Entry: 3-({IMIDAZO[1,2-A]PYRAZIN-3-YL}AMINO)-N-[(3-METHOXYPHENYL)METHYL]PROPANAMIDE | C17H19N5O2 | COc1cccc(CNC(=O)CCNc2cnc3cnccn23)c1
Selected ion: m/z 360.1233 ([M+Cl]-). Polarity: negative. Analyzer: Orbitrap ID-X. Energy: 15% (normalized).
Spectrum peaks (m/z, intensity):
360.122 / 100; 324.145 / 21 C17H18N5O2-; 302.069 / 17; 207.030 / 30
